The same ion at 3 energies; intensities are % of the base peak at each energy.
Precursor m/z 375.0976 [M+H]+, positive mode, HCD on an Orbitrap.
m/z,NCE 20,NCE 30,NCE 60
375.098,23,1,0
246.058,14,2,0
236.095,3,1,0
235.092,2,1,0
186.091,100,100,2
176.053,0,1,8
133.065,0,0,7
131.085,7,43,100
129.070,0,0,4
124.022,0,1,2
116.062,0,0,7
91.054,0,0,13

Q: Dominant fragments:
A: 246.058 C13H12NO2S+; 91.054 C7H7+
Q: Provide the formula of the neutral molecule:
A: C19H16F2N2O2S
Q: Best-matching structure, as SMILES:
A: c1nc(SCC(=O)Nc2cc(F)ccc2F)oc1-c1ccc(C)c(C)c1
